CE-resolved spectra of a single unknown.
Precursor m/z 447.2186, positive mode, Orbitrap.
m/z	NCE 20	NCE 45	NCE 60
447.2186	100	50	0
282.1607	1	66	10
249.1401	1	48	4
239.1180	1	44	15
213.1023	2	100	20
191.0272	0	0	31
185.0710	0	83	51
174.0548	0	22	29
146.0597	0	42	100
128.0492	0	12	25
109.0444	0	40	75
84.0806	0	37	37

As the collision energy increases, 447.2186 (C26H28FN4O2+) gives way to 146.0597 (C9H8NO+) as the dominant ion.
1. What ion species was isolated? [M+H]+
2. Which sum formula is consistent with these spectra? C26H27FN4O2
3. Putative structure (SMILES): O=C(c1nccc2ccccc12)N1CCCN(C2CCN(Cc3ccc(F)cc3)C2=O)CC1
4. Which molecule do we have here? 1-[(4-FLUOROPHENYL)METHYL]-3-[4-(ISOQUINOLINE-1-CARBONYL)-1,4-DIAZEPAN-1-YL]PYRROLIDIN-2-ONE
